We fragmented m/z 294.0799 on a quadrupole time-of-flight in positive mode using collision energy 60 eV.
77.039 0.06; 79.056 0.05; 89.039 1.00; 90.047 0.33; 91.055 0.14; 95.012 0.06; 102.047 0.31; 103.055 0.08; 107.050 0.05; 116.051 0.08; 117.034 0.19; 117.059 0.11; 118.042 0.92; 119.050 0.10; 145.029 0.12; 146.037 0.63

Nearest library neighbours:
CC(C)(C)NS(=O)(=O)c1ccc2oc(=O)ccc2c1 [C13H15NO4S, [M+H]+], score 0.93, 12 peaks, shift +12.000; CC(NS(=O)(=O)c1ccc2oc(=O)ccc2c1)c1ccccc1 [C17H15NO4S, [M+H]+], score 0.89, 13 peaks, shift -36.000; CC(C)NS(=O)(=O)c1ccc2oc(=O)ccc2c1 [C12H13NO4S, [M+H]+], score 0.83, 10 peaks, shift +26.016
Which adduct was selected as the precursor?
[M+H]+
Formulas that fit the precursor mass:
C14H15NO4S (+1.5 ppm), C10H14F2N3O3P (-5.0 ppm), C8H16N5O3PS (+5.0 ppm), C11H14ClF2N3O2 (-5.6 ppm), C12H18ClFNO2P (-7.3 ppm); 43 CHNOPSFCl formulas within 10 ppm
Formula:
C14H15NO4S
Any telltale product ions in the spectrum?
77.039 = phenyl
Report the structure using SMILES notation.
O=c1ccc2cc(S(=O)(=O)NC3CCCC3)ccc2o1
State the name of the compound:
N-cyclopentyl-2-oxo-2H-chromene-6-sulfonamide
